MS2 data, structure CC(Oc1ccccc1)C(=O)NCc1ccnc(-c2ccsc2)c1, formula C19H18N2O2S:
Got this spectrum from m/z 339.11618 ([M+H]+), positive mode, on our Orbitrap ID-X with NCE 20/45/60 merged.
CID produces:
{162.03710, 32};{175.04518, 34};{188.05282, 102};{189.04810, 999};{216.04794, 36};{217.07958, 32};{246.08220, 104};{339.11607, 906}
